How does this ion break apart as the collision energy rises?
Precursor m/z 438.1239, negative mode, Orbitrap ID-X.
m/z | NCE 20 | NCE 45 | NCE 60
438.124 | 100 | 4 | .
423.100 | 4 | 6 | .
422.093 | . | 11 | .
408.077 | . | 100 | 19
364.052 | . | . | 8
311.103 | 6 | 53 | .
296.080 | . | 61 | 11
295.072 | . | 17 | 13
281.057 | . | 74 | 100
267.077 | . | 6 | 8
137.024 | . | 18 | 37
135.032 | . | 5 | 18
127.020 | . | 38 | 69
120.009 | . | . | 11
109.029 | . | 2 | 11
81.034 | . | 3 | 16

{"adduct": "[M-H]-", "fragments": "422.093 C20H16N5O4S-, 408.077 C19H14N5O4S-", "formula": "C21H21N5O4S", "smiles": "CCc1nnc2sc(-c3ccc(NC(=O)c4cc(OC)c(OC)c(OC)c4)cc3)nn12", "name": "N-[4-(3-ethyl[1,2,4]triazolo[3,4-b][1,3,4]thiadiazol-6-yl)phenyl]-3,4,5-trimethoxybenzamide"}
